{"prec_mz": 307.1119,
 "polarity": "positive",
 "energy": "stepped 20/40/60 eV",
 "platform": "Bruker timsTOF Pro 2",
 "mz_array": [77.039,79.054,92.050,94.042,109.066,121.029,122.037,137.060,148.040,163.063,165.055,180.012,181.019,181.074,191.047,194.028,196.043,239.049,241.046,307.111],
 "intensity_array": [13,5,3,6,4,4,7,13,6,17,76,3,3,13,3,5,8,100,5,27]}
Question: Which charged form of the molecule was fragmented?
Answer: [M+H]+
Question: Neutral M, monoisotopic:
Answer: 306.1038
Question: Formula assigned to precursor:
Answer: C15H19N2O3S+
Question: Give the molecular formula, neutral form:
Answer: C15H18N2O3S
Question: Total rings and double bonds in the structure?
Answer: 8
Question: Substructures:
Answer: methoxy, thioether, benzene ring
Question: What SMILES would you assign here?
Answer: COc1ccc(-c2nnc(SC3CCCC3)o2)cc1OC
